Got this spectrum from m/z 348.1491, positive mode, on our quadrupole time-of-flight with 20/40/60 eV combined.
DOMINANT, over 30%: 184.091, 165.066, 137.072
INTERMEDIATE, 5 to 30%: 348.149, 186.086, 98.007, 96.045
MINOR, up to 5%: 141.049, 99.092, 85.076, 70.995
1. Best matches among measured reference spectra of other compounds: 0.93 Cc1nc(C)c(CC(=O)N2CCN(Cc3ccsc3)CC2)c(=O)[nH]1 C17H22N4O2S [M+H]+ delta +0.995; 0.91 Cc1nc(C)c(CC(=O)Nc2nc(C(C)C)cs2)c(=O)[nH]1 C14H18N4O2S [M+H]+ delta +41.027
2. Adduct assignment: [M+H]+
3. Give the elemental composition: C16H21N5O2S
4. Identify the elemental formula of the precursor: C16H22N5O2S+
5. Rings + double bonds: 9
6. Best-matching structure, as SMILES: Cc1nc(C)c(CC(=O)N2CCN(Cc3cscn3)CC2)c(=O)[nH]1
